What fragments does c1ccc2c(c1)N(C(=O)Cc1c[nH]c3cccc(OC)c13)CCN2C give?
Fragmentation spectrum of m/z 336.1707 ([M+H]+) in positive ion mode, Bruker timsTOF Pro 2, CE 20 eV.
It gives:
m/z:
149.1078; 160.0762; 175.0868; 188.0711; 336.1709
Abund:
926; 999; 53; 26; 178
